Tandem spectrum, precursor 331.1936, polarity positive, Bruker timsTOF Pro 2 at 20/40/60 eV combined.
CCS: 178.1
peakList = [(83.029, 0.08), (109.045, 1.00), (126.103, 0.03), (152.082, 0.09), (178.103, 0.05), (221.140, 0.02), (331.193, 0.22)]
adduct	[M+H]+
neutral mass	330.1856
precursor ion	C18H24FN4O+
formula	C18H23FN4O
groups	amide; tertiary amine; benzene ring; pyrazole; aryl fluoride
smiles	Cc1nn(C)c(C)c1NC(=O)CN(Cc1ccc(F)cc1)C1CC1
